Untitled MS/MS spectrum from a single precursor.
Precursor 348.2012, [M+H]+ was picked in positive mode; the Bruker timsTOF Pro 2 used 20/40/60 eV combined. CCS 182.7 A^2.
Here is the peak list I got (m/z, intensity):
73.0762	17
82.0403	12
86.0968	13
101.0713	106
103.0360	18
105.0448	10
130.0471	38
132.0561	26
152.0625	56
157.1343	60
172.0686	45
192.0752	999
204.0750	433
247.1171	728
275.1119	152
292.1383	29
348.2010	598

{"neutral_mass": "347.1933", "precursor_ion": "C15H25F3N5O+", "fragments": "275.1119 C11H14F3N4O+, 247.1171 C10H14F3N4+, 204.0750 C8H9F3N3+, 192.0752 C7H9F3N3+, 101.0713 C4H9N2O+", "formula": "C15H24F3N5O", "rdbe": "5", "groups": "amide; secondary amine; trifluoromethyl", "smiles": "CC(NCc1nnc2n1CC(C(F)(F)F)CC2)C(=O)NC(C)(C)C"}
